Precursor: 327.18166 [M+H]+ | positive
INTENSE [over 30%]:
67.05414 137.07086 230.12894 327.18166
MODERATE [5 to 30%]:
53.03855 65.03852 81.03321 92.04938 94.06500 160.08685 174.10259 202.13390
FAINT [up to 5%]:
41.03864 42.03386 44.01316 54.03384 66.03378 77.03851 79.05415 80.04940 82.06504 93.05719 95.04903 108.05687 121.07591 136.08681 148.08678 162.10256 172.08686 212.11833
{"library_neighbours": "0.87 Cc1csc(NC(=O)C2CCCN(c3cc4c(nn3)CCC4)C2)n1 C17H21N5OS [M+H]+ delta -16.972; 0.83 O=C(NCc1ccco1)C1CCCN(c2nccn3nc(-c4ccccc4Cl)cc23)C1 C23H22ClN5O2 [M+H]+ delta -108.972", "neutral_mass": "326.1743", "candidate_formulas": "C18H22N4O2 (+0.3 ppm), C10H24ClFN8O (-0.6 ppm), C18H30OS2 (+1.8 ppm), C10H26N6O4S (+2.3 ppm), C13H22F4N4O (+4.3 ppm); 16 CHNOPSFCl formulas within 5 ppm", "formula": "C18H22N4O2", "groups": "amide; piperidine; furan", "smiles": "O=C(NCc1ccco1)C1CCCN(c2cc3c(nn2)CCC3)C1", "instrument": "Orbitrap ID-X, MSn scans merged into one pseudo-MS2", "collision_energy": "NCE 20/30/40/45/60 merged"}
